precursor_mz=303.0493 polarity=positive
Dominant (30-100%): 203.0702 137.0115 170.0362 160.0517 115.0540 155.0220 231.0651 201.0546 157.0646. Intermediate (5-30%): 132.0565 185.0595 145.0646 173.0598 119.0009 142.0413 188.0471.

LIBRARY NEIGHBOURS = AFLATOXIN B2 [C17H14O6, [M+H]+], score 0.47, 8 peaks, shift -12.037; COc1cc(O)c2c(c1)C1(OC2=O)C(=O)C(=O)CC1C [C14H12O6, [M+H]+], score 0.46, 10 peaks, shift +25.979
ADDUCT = [M+H-H2O]+
FORMULA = C15H12O8
FRAGMENTS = 231.0651 C13H11O4+, 203.0702 C12H11O3+, 201.0546 C12H9O3+, 185.0595 C12H9O2+
NAME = alternarian acid
SMILES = OC(=O)c1cc(C)c(-c2cc(OC)cc(O)c2C(=O)O)c(=O)o1
MAIN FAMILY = Pleosporaceae
INSTRUMENT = Orbitrap ID-X
COLLISION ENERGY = NCE 60%
